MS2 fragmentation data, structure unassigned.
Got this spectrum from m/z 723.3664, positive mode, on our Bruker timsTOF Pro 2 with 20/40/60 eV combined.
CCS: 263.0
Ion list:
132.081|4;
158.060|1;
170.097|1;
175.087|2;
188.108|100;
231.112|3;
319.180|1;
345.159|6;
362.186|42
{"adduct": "[2M+H]+", "fragments": "362.186 C22H24N3O2+; 345.159 C22H21N2O2+; 231.112 C13H15N2O2+; 188.108 C12H14NO+; 132.081 C9H10N+", "formula": "C22H23N3O2", "groups": "amide; lactam; benzene ring; indole", "smiles": "c1c(C(C)NC(=O)c2cc3cc(C)ccc3[nH]2)cccc1N1CCCC1=O", "name": "5-methyl-N-{1-[3-(2-oxopyrrolidin-1-yl)phenyl]ethyl}-1H-indole-2-carboxamide"}
